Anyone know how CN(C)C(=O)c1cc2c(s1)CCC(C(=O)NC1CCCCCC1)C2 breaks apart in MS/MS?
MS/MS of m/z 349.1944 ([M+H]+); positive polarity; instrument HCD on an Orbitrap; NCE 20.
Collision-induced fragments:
72.0442 | 139
114.1275 | 75
208.0790 | 83
236.0740 | 29
253.1004 | 523
262.1263 | 22
304.1366 | 37
349.1939 | 999
